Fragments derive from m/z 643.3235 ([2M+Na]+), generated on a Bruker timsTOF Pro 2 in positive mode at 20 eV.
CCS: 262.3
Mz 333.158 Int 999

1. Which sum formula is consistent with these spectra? C19H22N2O2
